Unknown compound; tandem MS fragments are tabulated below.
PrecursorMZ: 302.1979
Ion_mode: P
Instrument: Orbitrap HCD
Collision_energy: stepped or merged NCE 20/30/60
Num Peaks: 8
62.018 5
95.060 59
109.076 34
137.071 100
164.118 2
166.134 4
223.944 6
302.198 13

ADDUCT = [M+H]+
FORMULA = C16H23N5O
SMILES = Cc1cc(C2CCN(C(=O)CCc3ccn(C)n3)CC2)n[nH]1
